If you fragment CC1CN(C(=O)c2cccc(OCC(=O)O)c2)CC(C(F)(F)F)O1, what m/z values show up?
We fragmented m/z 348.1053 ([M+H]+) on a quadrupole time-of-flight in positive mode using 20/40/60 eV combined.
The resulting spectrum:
MAJOR (over 30%): 348.1060 / 179.0345 | MODERATE (5 to 30%): 151.0394 / 109.0288 / 105.0337 / 77.0386
